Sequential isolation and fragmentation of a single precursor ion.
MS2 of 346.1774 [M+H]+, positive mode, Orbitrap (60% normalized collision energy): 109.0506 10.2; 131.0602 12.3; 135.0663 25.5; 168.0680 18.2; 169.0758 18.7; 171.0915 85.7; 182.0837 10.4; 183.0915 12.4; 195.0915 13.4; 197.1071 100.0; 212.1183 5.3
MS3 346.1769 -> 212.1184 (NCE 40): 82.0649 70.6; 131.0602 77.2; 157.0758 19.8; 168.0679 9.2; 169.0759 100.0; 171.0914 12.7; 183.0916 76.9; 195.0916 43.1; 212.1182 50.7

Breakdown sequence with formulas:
C19H20N7+ -(C6H6N4)-> C13H14N3+
{"formula": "C19H19N7", "name": "2-(1-{3-methyl-[1,2,4]triazolo[4,3-a]pyrazin-8-yl}piperidin-4-yl)-1,8-naphthyridine", "smiles": "c1cn2c(C)nnc2c(N2CCC(c3ccc4cccnc4n3)CC2)n1"}
